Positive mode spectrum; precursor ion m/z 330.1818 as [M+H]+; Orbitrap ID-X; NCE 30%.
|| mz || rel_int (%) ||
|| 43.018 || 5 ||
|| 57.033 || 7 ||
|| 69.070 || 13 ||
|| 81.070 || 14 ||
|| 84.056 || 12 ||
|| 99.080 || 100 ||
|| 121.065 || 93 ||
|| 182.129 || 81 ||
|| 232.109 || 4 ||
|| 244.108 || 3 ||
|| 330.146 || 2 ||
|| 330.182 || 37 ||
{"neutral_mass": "329.1739", "precursor_ion": "C18H24N3O3+", "fragments": "182.129 C9H16N3O+, 121.065 C8H9O+, 99.080 C6H11O+, 84.056 C3H6N3+, 81.070 C6H9+, 69.070 C5H9+, 57.033 C3H5O+, 43.018 C2H3O+", "formula": "C18H23N3O3", "rdbe": "9", "groups": "amide, methoxy, benzene ring, pyrazole", "smiles": "COc1ccccc1CC(=O)Nc1cnn(CC2CCOCC2)c1"}
